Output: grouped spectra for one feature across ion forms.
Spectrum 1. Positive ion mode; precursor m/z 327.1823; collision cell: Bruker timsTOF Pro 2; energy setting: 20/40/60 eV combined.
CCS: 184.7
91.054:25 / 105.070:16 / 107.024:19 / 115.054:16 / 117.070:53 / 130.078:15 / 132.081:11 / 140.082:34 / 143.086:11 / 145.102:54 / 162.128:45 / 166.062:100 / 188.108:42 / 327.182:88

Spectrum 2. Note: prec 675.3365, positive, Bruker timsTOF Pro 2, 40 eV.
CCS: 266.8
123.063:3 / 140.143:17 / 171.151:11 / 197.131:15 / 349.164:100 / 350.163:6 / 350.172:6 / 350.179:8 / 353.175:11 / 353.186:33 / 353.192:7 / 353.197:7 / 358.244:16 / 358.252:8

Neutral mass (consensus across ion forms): 326.1750 from 327.1823 as [M+H]+; 326.1736 from 675.3365 as [2M+Na]+
{"formula": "C18H22N4O2", "fragments": "from the [2M+Na]+ precursor, 349.164 C18H22N4NaO2+", "smiles": "CCC1c2ccccc2CCN1C(=O)Nc1cc(COC)ncn1"}
